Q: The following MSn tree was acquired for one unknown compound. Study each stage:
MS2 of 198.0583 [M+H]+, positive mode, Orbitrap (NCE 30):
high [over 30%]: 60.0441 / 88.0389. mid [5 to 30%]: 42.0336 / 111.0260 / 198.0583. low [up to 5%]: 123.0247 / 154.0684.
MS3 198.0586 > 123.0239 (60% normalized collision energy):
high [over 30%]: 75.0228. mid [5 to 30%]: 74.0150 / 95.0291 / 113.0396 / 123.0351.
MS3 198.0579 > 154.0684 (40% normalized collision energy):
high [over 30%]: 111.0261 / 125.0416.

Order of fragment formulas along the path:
C9H12NO2S+ -(CO2)-> C8H12NS+
Which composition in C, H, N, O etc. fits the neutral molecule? C9H11NO2S. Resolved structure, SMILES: O=C(O)CN1CCc2sccc2C1.
